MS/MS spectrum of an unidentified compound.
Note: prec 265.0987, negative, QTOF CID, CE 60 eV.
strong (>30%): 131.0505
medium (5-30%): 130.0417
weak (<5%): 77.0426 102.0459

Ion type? [M-H]-
Formula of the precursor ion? C16H13N2O2-
Which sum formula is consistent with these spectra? C16H14N2O2
Chemical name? N-[2-(1-benzofuran-2-yl)ethyl]pyridine-4-carboxamide
SMILES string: O=C(NCCc1cc2ccccc2o1)c1ccncc1
